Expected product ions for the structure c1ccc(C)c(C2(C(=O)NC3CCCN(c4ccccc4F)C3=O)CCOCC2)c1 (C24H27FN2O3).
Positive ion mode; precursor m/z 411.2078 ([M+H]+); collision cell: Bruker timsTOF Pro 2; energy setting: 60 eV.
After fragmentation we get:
{91.055, 32}  {105.071, 100}  {115.055, 26}  {117.071, 82}  {119.086, 66}  {129.070, 15}  {130.078, 12}(C10H10+)  {131.086, 68}  {142.079, 47}  {145.102, 37}  {157.102, 20}  {164.088, 72}(C10H11FN+)
Ion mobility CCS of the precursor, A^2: 196.8
